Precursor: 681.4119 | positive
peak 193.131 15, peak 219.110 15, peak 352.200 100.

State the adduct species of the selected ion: [2M+Na]+
What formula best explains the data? C19H27N3O2
Annotate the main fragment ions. 352.200 C19H27N3NaO2+, 219.110 C10H16N2NaO2+, 193.131 C9H18N2NaO+
How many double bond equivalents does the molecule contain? 8
SMILES: CC(NC(=O)NC1Cc2ccccc2C1)C(=O)N1CCCCC1C
MS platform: Bruker timsTOF Pro 2
CE: 60 eV
Collision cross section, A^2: 264.4
